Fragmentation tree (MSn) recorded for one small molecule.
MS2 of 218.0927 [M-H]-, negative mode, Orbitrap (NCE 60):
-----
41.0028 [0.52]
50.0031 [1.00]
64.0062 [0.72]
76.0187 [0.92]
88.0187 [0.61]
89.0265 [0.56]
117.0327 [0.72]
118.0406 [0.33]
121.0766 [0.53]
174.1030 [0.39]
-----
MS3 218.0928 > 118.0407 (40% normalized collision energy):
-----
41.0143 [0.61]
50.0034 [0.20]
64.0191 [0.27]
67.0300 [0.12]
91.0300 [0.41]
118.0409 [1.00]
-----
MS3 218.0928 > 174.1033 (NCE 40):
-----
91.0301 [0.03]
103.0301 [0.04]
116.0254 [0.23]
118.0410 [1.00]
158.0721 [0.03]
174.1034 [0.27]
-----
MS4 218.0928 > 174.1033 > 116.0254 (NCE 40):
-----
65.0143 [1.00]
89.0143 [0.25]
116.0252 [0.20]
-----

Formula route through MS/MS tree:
C11H12N3O2- -(C5H8O2)-> C6H4N3-
C11H12N3O2- -(CO2)-> C10H12N3- -(C4H10)-> C6H2N3-
1. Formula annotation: C11H13N3O2
2. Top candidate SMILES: CCC(C)n1ncc2cc(C(=O)O)cnc21
